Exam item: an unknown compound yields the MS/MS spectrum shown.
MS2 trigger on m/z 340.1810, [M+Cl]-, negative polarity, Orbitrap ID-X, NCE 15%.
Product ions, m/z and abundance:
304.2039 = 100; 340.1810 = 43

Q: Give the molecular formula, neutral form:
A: C17H27N3O2
Q: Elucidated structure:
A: CNc1cc(=O)n(C2CCCCC2)c(=O)n1C1CCCCC1
